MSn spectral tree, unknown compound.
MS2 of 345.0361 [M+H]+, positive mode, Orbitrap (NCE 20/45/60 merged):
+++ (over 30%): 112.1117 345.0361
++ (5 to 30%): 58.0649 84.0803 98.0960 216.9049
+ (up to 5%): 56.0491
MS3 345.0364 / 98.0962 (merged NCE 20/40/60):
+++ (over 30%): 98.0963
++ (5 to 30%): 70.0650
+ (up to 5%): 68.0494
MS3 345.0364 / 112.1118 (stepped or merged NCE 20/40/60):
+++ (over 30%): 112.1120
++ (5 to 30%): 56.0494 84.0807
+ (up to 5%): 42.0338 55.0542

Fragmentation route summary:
C14H19BrClN2O+, minus C8H7BrClNO gives C6H12N+
C14H19BrClN2O+, minus C7H5BrClNO gives C7H14N+
{"formula": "C14H18BrClN2O", "smiles": "CCN1CCCC1CNC(=O)c1cc(Br)ccc1Cl"}
